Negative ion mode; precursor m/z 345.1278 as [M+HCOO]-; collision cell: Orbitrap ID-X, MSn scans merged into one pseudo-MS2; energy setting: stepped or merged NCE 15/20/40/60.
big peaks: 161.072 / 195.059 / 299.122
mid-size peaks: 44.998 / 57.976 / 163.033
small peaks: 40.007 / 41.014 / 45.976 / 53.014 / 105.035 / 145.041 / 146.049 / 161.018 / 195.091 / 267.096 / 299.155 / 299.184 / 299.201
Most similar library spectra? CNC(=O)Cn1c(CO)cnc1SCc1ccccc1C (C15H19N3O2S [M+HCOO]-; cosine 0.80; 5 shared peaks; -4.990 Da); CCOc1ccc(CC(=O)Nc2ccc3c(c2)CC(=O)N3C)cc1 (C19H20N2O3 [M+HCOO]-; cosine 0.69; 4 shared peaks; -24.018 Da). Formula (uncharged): C17H20N2OS. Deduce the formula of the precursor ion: C18H21N2O3S-. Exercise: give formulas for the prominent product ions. 299.122 C17H19N2OS-; 195.059 C9H11N2OS-; 163.033 C8H7N2S-; 57.976 CNS-. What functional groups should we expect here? methoxy, benzene ring. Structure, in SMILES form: COc1ccccc1CNC(=S)NCCc1ccccc1.
